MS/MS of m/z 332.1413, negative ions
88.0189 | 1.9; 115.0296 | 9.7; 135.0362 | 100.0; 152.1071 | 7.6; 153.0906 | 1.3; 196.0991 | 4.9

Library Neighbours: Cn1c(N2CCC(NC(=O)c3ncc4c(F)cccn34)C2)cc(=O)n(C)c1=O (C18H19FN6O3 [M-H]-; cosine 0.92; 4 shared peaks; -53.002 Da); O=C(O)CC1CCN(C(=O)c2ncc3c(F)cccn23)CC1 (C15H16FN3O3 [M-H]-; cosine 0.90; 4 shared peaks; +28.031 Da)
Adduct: [M-H]-
Candidate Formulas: C17H20FN3O3 (-0.9 ppm), C13H24F4NO2P (+1.5 ppm), C12H24ClN7S (-5.0 ppm), C15H20ClN7 (+5.1 ppm), C10H25FN3O6P (+6.2 ppm); 49 CHNOPSFCl formulas within 10 ppm
Formula: C17H20FN3O3
Precursor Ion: C17H19FN3O3-
Smiles: CC(NC(=O)c1ncc2c(F)cccn12)C1CC(C(=O)O)C1(C)C
Instrument: Bruker timsTOF Pro 2
Collision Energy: 40 eV
Ccs: 178.0
